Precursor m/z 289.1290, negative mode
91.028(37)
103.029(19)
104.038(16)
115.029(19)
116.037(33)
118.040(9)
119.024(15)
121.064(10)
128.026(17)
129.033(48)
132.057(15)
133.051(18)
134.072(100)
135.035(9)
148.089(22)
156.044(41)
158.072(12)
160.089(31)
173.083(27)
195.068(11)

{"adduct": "[M-H]-", "neutral_mass": "290.1354", "formula": "C12H17F3N4O", "precursor_ion": "C12H16F3N4O-", "fragments": "132.057 C7H6N3-; 116.037 C7H4N2-; 104.038 C6H4N2-", "smiles": "COC1CC(c2nc(C3CC3)n[nH]2)N(CC(F)(F)F)C1", "name": "3-cyclopropyl-5-[(2S,4R)-4-methoxy-1-(2,2,2-trifluoroethyl)pyrrolidin-2-yl]-1H-1,2,4-triazole", "instrument": "Bruker timsTOF Pro 2", "collision_energy": "60 eV", "ccs": "178.1"}
